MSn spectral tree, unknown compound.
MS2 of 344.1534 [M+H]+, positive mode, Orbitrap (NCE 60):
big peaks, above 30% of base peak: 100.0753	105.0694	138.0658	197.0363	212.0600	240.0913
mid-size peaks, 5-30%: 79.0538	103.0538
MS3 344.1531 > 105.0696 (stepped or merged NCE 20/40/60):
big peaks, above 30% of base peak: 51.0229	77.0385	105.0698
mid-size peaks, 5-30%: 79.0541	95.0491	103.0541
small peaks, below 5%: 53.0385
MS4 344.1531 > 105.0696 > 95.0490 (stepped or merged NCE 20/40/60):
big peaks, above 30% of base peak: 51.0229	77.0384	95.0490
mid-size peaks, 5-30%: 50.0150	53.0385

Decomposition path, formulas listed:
C17H22N5OS+ -(C9H13N5OS)-> C8H9+
Question: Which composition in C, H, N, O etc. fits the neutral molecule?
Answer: C17H21N5OS
Question: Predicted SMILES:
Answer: CCn1c(SCCc2ccccc2)nnc1-c1cn(C)nc1OC
